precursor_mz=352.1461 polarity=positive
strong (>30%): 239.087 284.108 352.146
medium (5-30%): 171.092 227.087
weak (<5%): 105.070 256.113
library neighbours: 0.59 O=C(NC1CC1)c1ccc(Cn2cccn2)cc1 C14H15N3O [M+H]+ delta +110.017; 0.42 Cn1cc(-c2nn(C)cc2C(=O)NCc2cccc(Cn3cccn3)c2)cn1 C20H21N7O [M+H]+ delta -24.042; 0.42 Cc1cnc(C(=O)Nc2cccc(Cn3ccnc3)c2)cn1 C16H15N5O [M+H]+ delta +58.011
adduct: [M+H]+
neutral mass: 351.1383
formula: C20H18FN3O2
fragments: 284.108 C17H15FNO2+; 256.113 C16H15FNO+; 239.087 C16H12FO+; 171.092 C11H11N2+
groups: amide, benzene ring, pyrazole, aryl fluoride
smiles: n1cccn1Cc1cccc(CNC(=O)C2Cc3cc(F)ccc3O2)c1
instrument: Bruker timsTOF Pro 2
collision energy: 20 eV
ccs: 180.3
